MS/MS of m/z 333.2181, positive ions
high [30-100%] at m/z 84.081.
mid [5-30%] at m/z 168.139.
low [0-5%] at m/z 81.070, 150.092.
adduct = [M+H]+
candidate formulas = C19H28N2O3 (+2.5 ppm), C18H33ClO3 (-3.0 ppm), C17H30F2N2S (+3.2 ppm), C9H26F2N8O3 (+3.7 ppm); 19 CHNOPSFCl formulas within 10 ppm
formula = C19H28N2O3
fragments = 168.139 C10H18NO+, 84.081 C5H10N+
smiles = COc1ccc(C)cc1NC(=O)C1CCCN1CCC1CCCO1
name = N-(2-methoxy-5-methylphenyl)-1-[2-(oxolan-2-yl)ethyl]pyrrolidine-2-carboxamide
instrument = Bruker timsTOF Pro 2
collision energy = 40 eV
ccs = 185.0
